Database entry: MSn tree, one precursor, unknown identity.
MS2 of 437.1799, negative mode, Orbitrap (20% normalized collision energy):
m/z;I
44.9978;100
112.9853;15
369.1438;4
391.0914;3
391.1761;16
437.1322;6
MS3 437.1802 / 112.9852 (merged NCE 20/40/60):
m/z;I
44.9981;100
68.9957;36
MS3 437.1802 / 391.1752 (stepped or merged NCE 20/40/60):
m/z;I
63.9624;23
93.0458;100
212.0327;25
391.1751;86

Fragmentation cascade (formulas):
C21H24F3N4O3-, minus CH2O2 gives C20H22F3N4O-
adduct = [M+HCOO]-
formula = C20H23F3N4O
smiles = O=C(c1ccc(C(F)(F)F)cc1N1CCCC1)N1CCC(c2cn[nH]c2)CC1
